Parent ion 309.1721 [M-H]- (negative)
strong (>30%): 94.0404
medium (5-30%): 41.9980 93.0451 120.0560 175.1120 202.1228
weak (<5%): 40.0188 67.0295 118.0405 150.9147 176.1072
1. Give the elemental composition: C18H22N4O
2. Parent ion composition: C18H21N4O-
3. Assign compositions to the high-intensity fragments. 202.1228 C13H16NO-, 175.1120 C12H15O-, 93.0451 C5H5N2-, 67.0295 C3H3N2-, 41.9980 CNO-
4. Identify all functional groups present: amide; benzene ring; pyrimidine
5. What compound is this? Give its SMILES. CC(C)(C)c1ccc(C(=O)N2CC(Nc3ccncn3)C2)cc1
6. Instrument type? Orbitrap ID-X
7. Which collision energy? NCE 60%
